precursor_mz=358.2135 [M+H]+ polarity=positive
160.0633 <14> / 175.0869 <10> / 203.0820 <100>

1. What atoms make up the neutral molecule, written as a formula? C20H27N3O3
2. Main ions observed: 203.0820 C11H11N2O2+, 175.0869 C10H11N2O+, 160.0633 C9H8N2O+
3. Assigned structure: CC1C(=O)Nc2cc(C(=O)N3CCC(C4CCCO4)CC3)ccc2N1C
4. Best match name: 3,4-dimethyl-7-[4-(oxolan-2-yl)piperidine-1-carbonyl]-1,2,3,4-tetrahydroquinoxalin-2-one
5. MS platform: Bruker timsTOF Pro 2
6. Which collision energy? 40 eV
7. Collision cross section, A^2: 194.8
